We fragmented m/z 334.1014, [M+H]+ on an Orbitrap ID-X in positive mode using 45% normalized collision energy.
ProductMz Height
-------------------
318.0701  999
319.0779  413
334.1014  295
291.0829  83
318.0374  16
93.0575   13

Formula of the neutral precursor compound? C19H15N3OS
Main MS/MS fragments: 319.0779 C18H13N3OS+; 318.0701 C18H12N3OS+
What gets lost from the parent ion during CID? CH3 (a methyl radical) to 319.0779
Can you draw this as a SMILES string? COc1ccccc1-c1ccc(C#N)c(SCc2ccncc2)n1
